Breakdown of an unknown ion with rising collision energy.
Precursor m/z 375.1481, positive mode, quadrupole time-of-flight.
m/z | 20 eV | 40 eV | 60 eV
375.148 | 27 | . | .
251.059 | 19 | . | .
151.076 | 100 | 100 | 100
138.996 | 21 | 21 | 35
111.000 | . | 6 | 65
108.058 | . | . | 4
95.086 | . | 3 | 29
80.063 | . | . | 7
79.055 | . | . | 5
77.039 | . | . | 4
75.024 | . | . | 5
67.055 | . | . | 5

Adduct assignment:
[M+H]+
Give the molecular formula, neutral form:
C20H23ClN2O3
Suggested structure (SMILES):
CCc1cc(C(=O)N2CCN(C(=O)c3cccc(Cl)c3)CC2)oc1CC
Identified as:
1-(3-chlorobenzoyl)-4-(4,5-diethylfuran-2-carbonyl)piperazine
